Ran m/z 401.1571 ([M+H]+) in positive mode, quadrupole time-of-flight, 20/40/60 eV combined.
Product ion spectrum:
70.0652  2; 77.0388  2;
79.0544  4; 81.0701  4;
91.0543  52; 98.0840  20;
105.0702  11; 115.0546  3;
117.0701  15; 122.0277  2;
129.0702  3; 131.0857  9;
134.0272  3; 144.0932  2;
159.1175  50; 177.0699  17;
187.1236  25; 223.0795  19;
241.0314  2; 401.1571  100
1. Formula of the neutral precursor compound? C18H28N2O4S2
2. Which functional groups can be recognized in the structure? sulfonamide, benzene ring
3. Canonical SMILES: CS(=O)(=O)N1CCCN(S(=O)(=O)c2ccc(C3CCCCC3)cc2)CC1
